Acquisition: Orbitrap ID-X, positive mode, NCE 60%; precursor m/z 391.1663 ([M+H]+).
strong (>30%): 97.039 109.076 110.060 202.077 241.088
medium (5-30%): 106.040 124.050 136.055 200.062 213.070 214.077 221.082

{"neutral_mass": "390.1604", "formula": "C21H19FN6O", "fragments": "241.088 C13H10FN4+, 221.082 C13H9N4+, 214.077 C12H9FN3+, 109.076 C6H9N2+, 97.039 C4H5N2O+", "smiles": "O=C(CCNc1c(-c2ccc(F)cc2)nc2cnccn12)NCc1ccccn1", "name": "3-{[2-(4-FLUOROPHENYL)IMIDAZO[1,2-A]PYRAZIN-3-YL]AMINO}-N-[(PYRIDIN-2-YL)METHYL]PROPANAMIDE"}
